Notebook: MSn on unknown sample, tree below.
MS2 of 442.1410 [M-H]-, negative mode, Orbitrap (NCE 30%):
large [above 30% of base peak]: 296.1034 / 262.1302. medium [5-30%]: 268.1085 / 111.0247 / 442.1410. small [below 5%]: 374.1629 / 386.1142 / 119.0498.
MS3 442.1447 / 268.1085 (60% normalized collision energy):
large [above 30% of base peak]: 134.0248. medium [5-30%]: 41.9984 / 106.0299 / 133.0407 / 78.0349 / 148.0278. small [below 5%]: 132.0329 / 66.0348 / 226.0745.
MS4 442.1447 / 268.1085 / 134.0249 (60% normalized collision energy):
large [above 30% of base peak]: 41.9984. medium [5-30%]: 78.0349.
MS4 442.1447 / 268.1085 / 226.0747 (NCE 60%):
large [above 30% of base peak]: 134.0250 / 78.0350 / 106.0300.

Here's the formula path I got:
C25H20N3O5-, minus C10H6O3 gives C15H14N3O2-, minus C8H10N2 gives C7H4NO2-
C25H20N3O5-, minus C10H6O3 gives C15H14N3O2-, minus C2H4N gives C13H10N2O2-
Question: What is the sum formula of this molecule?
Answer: C25H21N3O5
Question: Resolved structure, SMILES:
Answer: c1(NC(=O)c2cccc(NC(=O)C3Cc4ccccc4O3)c2)ccc2c(c1)NC(=O)C(C)O2
